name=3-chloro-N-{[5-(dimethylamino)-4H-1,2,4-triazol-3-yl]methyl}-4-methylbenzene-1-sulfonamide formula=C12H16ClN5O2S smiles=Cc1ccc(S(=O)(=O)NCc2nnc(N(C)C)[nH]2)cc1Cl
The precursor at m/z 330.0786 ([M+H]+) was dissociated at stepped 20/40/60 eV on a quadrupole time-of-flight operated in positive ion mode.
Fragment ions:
BEGIN PEAKS
(125.083,999)
(330.080,725)
(71.061,278)
(125.016,73)
(113.083,39)
(140.093,26)
END PEAKS
